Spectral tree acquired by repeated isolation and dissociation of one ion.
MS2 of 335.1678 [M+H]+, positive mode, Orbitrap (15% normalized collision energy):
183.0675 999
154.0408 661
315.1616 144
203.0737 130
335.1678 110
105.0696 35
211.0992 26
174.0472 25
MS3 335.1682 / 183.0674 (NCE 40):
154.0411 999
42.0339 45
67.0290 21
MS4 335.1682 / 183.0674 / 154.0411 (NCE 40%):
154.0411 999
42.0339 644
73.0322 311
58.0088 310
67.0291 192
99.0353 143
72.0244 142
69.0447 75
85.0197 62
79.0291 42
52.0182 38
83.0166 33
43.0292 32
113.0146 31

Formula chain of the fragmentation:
C17H21F2N4O+, minus C10H13F gives C7H8FN4O+, minus CH3N gives C6H5FN3O+
Q: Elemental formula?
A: C17H20F2N4O
Q: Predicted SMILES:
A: Cn1ncc(NC(=O)N2CC(C)(C)C2c2ccccc2)c1C(F)F
